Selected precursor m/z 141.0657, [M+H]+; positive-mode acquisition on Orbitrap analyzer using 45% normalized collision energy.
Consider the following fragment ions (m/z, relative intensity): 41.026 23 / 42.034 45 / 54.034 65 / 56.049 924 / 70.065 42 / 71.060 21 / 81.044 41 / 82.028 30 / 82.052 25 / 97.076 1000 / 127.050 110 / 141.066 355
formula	C6H8N2O2
smiles	Cc1ncc(C(=O)O)n1C
